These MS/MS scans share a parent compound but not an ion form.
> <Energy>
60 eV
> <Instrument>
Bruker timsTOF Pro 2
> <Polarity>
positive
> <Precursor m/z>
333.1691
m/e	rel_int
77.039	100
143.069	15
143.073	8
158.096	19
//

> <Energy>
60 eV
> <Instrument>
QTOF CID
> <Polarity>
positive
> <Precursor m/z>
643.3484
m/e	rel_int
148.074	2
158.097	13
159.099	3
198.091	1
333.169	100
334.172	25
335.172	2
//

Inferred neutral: 310.1799 from 333.1691 as [M+Na]+; 310.1796 from 643.3484 as [2M+Na]+
Question: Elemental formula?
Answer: C18H22N4O
Question: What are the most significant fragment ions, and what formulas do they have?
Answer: from the [M+Na]+ precursor, 143.069 C8H10NNa+; 77.039 C6H5+
Question: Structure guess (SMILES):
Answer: c1c(C(C)(C)NC(=O)C2C3CCCC32)nnn1-c1ccccc1
